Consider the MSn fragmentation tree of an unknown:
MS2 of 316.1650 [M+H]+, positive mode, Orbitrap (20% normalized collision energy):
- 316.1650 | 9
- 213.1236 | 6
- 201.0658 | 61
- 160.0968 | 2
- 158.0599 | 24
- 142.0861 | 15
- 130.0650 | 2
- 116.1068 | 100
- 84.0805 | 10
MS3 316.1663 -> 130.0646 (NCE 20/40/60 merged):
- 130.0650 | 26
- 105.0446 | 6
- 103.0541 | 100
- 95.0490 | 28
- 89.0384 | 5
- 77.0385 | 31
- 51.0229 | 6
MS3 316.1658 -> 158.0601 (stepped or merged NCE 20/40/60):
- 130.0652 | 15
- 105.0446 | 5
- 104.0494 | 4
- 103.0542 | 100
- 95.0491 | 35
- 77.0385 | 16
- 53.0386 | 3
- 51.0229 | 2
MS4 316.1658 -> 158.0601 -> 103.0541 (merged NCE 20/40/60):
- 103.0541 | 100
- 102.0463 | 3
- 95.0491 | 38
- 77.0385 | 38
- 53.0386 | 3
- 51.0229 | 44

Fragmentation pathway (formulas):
C17H22N3O3+ -(C8H14N2O3)-> C9H8N+
C17H22N3O3+ -(C7H14N2O2)-> C10H8NO+ -(C2HNO)-> C8H7+
{"formula": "C17H21N3O3", "smiles": "COC1CCCN(C(=O)NCc2coc(-c3ccccc3)n2)C1"}
